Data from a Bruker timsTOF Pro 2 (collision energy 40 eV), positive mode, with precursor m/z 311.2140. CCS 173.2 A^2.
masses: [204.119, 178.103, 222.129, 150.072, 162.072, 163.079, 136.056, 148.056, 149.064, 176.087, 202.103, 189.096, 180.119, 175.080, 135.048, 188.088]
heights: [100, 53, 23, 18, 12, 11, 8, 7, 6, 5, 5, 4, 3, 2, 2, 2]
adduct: [M+H]+
formula: C17H27FN2O2
name: 1-(4-fluoro-2-{1-[(1-hydroxybutan-2-yl)amino]ethyl}phenyl)piperidin-4-ol
smiles: CCC(CO)NC(C)c1cc(F)ccc1N1CCC(O)CC1
